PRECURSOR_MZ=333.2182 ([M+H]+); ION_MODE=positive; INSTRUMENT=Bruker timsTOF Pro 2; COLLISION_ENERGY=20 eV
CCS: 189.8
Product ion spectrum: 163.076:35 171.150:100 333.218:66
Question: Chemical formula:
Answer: C19H28N2O3
Question: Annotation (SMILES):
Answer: CC(C)c1ccc(C(=O)N2CCN(C3CCOCC3)CC2)c(O)c1
